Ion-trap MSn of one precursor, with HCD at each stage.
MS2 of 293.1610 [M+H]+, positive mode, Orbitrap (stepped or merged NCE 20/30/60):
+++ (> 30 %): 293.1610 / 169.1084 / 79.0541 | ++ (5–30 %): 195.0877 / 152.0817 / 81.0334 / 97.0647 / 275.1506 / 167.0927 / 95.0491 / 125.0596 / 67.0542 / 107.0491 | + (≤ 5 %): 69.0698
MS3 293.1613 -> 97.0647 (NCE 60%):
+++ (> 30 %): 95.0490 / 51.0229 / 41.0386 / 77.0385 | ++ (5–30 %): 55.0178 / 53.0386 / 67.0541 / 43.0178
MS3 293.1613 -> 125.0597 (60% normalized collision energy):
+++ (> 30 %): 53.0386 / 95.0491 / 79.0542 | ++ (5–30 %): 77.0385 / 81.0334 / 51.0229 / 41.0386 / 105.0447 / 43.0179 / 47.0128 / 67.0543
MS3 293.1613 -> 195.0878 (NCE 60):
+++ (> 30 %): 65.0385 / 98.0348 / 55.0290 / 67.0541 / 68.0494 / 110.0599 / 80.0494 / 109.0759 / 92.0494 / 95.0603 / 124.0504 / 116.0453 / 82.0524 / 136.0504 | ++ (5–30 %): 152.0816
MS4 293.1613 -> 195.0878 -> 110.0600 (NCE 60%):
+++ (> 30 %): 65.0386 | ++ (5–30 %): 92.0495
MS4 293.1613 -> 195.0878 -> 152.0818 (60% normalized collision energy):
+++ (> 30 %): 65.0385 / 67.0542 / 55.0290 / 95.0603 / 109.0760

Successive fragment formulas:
C14H21N4O3+ -(C8H12N4O2)-> C6H9O+
C14H21N4O3+ -(C7H12N4O)-> C7H9O2+
C14H21N4O3+ -(C6H10O)-> C8H11N4O2+ -(C2H3N3O)-> C6H8NO+
C14H21N4O3+ -(C6H10O)-> C8H11N4O2+ -(CHNO)-> C7H10N3O+
- Proposed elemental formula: C14H20N4O3
- Proposed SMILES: C1CC(c2n[nH]c(=O)[nH]2)CCN1C(=O)C1CC2CCC1O2
- Compound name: 5-{1-[(1S,2R,4R)-7-oxabicyclo[2.2.1]heptane-2-carbonyl]piperidin-4-yl}-2,3-dihydro-1H-1,2,4-triazol-3-one
